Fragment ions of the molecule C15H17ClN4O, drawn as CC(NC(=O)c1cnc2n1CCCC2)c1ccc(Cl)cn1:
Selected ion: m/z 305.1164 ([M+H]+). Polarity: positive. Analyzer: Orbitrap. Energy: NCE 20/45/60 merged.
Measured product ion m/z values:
305.116, 100 C15H18ClN4O+
149.071, 73 C8H9N2O+
123.091, 41 C7H11N2+
166.097, 20 C8H12N3O+
167.081, 19
140.026, 19 C7H7ClN+
81.044, 17 C4H5N2+
82.052, 8 C4H6N2+
125.034, 6
192.113, 5 C10H14N3O+
122.084, 5 C7H10N2+
121.076, 4 C7H9N2+
